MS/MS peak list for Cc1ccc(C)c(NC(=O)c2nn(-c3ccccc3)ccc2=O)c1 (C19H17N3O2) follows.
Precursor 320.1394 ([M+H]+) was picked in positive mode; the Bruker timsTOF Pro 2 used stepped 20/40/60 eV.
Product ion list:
Dominant: 116.0501 [C8H6N+]; 171.0565 [C10H7N2O+]; 302.1294 [C19H16N3O+]; 320.1394 [C19H18N3O2+] | Intermediate: 77.0390 [C6H5+]; 89.0389 [C7H5+]; 130.0658 [C9H8N+]; 142.0537 [C9H6N2+]; 146.0607 [C9H8NO+]; 157.0768 [C10H9N2+]; 199.0511 [C11H7N2O2+]; 274.1344 [C18H16N3+] | Minor: 103.0546 [C8H7+]; 104.0498 [C7H6N+]; 105.0706 [C8H9+]; 115.0425 [C8H5N+]; 144.0812; 217.0613; 259.1163; 287.1052 [C18H13N3O+]
CCS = 179.1
